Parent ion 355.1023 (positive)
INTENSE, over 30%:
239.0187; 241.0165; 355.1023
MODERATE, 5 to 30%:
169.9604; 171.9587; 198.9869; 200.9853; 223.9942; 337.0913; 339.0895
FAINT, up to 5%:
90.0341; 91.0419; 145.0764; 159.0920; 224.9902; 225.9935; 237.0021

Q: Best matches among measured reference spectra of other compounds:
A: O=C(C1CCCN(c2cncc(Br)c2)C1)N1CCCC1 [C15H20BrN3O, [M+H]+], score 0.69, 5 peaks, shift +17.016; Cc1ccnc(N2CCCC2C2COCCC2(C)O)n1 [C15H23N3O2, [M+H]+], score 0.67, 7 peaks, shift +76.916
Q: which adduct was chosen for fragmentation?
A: [M+H]+
Q: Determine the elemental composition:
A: C16H23BrN2O2
Q: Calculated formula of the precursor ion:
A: C16H24BrN2O2+
Q: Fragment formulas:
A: 337.0913 C16H22BrN2O+, 239.0187 C10H12BrN2+, 223.9942 C9H9BrN2+, 198.9869 C7H8BrN2+, 169.9604 C6H5BrN+
Q: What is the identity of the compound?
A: 3-[1-(5-bromo-4-methylpyridin-2-yl)pyrrolidin-2-yl]-4-methyloxan-4-ol
Q: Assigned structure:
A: Cc1cc(N2CCCC2C2COCCC2(C)O)ncc1Br
Q: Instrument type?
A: Bruker timsTOF Pro 2
Q: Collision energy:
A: stepped 20/40/60 eV
Q: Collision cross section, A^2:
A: 171.7
